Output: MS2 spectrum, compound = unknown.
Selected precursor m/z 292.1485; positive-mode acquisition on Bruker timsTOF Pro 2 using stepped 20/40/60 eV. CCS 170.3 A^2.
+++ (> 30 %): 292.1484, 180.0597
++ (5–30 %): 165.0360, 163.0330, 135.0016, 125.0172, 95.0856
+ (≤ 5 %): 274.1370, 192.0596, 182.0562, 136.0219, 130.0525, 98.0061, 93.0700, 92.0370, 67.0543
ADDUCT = [M+H]+
PRECURSOR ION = C15H22N3OS+
FRAGMENTS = 180.0597 C8H10N3S+; 163.0330 C8H7N2S+; 135.0016 C6H3N2S+; 95.0856 C7H11+; 67.0543 C5H7+
FORMULA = C15H21N3OS
RDBE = 7
GROUPS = alcohol; aniline nitrogen; thiophene; pyrimidine
SMILES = CCc1nc(NCC2(CO)CCCC2)c2ccsc2n1
